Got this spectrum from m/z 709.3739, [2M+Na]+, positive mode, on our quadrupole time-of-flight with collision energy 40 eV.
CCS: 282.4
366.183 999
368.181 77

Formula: C16H29N3O3S
Precursor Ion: C32H58N6NaO6S2+
